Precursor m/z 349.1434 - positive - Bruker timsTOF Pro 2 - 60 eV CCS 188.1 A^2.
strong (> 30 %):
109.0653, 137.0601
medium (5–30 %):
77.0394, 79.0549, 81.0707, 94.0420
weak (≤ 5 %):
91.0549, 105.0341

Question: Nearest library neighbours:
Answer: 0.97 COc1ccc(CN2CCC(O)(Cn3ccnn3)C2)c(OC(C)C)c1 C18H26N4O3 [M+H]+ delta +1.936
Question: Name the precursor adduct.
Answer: [M+H]+
Question: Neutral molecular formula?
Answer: C17H21ClN4O2
Question: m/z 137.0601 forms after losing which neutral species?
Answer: C9H13ClN4
Question: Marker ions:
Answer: 77.0394 = phenyl
Question: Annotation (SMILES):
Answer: COc1ccc(CNc2ncnc(N)c2Cl)c(OC2CCCC2)c1
